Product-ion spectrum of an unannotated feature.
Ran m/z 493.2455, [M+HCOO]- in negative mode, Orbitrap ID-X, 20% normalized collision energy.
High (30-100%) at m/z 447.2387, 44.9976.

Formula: C26H32N4O3
Name: 2-METHYL-N-(3-{4-[4-(3-METHYLPHENYL)PIPERAZINE-1-CARBONYL]-2-OXOPYRROLIDIN-1-YL}PHENYL)PROPANAMIDE
Smiles: Cc1cccc(N2CCN(C(=O)C3CC(=O)N(c4cccc(NC(=O)C(C)C)c4)C3)CC2)c1
